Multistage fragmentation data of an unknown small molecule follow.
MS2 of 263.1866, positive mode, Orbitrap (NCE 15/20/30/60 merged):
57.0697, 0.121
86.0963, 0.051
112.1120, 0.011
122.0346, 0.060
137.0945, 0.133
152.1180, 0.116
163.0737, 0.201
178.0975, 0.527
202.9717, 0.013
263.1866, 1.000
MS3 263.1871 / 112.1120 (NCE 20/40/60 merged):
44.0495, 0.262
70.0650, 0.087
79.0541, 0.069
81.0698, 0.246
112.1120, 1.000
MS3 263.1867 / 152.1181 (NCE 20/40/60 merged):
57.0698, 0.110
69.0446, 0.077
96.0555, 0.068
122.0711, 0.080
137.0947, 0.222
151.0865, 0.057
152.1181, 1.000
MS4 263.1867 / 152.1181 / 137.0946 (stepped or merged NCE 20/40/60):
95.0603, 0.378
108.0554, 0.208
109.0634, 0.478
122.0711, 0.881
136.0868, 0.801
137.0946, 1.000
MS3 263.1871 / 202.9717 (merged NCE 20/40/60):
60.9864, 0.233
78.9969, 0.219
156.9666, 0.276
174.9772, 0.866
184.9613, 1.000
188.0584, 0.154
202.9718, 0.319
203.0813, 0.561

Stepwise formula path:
C14H23N4O+, minus C6H9NO gives C8H14N3+, minus CH3 gives C7H11N3+
{"adduct": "[M+H]+", "formula": "C14H22N4O", "smiles": "CC1CC(NC(=O)Nc2cnc(C(C)(C)C)nc2)C1"}
